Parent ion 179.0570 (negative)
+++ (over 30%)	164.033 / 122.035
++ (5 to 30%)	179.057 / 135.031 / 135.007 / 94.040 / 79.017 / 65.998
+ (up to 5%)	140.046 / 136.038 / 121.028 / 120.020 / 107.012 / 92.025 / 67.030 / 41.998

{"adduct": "[M-H]-", "candidate_formulas": "C7H16OS2 (+0.1 ppm), C7H8N4O2 (-2.5 ppm), C6H12O6 (+4.9 ppm)", "formula": "C7H8N4O2", "precursor_ion": "C7H7N4O2-", "class": "Organoheterocyclic compounds > Imidazopyrimidines > Purines and purine derivatives", "groups": "imidazole, pyrimidine", "smiles": "Cn1c(=O)c2[nH]cnc2n(C)c1=O", "name": "theophylline", "reported_from": "Paullinia cupana, Ilex paraguariensis, Theobroma cacao, Camellia sinensis, among others", "instrument": "Orbitrap ID-X", "collision_energy": "45% (normalized)"}
